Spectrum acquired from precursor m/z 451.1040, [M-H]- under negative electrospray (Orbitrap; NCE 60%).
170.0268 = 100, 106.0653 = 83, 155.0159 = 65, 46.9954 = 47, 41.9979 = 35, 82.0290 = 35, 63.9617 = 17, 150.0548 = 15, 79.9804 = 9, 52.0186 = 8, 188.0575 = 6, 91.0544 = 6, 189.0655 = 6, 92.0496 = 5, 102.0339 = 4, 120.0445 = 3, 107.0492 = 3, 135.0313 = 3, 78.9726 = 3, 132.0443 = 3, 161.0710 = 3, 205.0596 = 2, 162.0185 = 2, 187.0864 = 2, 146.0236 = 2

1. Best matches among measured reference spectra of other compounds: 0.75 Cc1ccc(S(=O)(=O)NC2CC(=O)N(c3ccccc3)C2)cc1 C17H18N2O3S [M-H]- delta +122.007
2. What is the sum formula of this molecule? C20H25ClN4O2S2
3. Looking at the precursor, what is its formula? C20H24ClN4O2S2-
4. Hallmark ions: 41.9979 = cyanate
5. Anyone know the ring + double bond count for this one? 10
6. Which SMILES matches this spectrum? CCCSc1ncc(Cl)c(C(=O)NC(CCSC)C(=O)Nc2ccc(C)cc2)n1
